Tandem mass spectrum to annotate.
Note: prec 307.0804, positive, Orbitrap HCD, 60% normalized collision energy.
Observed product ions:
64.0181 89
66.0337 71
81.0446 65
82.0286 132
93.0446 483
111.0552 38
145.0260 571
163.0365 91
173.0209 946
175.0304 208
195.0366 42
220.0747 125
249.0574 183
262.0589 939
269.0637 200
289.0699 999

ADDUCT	[M+H]+
FORMULA	C14H9F3N4O
RDBE	11
SMILES	O=C(Nc1cccn2cnnc12)c1cccc(C(F)(F)F)c1
NAME	N-{[1,2,4]TRIAZOLO[4,3-A]PYRIDIN-8-YL}-3-(TRIFLUOROMETHYL)BENZAMIDE
